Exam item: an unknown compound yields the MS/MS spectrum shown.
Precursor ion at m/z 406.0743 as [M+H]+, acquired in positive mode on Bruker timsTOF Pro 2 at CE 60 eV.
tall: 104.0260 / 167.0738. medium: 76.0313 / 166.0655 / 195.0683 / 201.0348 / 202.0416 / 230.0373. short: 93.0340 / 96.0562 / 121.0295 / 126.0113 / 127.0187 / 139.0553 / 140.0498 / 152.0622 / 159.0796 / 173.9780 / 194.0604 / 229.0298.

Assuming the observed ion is [M+H]+, M is 406.0743 - 1.0073 = 405.0670 Da.
10 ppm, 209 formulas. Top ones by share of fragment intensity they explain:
C22H15NO5S -0.2 ppm, 100%
C14H11N7O8 +0.3 ppm, 100%
C25H12ClN3O +0.3 ppm, 100%
C17H16ClN5O3S +1.9 ppm, 100%
Candidates C17H16ClN5O3S and C14H11N7O8 explain the spectrum equally; C17H16ClN5O3S is correct (+1.9 ppm, RDBE 12).
Fragments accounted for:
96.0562 C4H6N3+, loss of C13H11ClN2O3S
76.0313 C6H4+, loss of C11H13ClN5O3S
Our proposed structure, Cn1ncnc1CNC(=O)c1ccc(S(=O)(=O)Nc2ccccc2Cl)cc1, matches the formula C17H16ClN5O3S.
